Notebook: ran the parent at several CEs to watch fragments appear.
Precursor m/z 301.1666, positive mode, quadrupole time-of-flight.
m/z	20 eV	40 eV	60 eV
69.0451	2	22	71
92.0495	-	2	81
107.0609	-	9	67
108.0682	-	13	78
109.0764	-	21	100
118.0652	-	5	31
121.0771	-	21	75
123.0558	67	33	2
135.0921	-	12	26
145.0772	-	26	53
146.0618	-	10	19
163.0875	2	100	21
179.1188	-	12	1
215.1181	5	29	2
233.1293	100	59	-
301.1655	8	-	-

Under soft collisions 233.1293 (C13H17N2O2+) leads; under hard collisions 109.0764 (C6H9N2+) leads.
- What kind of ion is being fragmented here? [M+H]+
- Exercise: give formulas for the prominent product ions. 233.1293 C13H17N2O2+; 215.1181 C13H15N2O+; 179.1188 C10H15N2O+; 163.0875 C9H11N2O+; 146.0618 C9H8NO+; 145.0772 C9H9N2+; 135.0921 C8H11N2+; 123.0558 C6H7N2O+
- Which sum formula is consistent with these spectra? C16H20N4O2
- Best-matching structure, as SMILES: C(C)(C)C(=O)Nc1ccc(NC(=O)CCn2cccn2)cc1
